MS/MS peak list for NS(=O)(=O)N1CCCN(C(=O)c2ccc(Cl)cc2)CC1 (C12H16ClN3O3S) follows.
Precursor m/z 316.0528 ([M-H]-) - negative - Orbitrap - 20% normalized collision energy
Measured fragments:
# m/z;Intensity;annotation
316.0523;1000;C12H15ClN3O3S-
77.9651;748;NO2S-
237.0795;253;C12H14ClN2O-
154.0061;41;C7H5ClNO-
180.0216;33;C9H7ClNO-
79.9807;26;H2NO2S-
